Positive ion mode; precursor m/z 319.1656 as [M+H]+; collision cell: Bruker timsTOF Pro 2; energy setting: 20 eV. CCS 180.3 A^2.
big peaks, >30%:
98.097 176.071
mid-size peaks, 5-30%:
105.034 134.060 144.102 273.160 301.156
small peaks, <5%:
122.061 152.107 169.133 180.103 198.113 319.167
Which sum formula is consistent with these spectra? C17H22N2O4
So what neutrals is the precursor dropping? CH2O2 (formic acid (or H2O + CO)) to 273.160
Characteristic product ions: 105.034 = benzoyl
Write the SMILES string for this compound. O=C(CCNC(=O)c1ccccc1)NC1(C(=O)O)CCCCC1
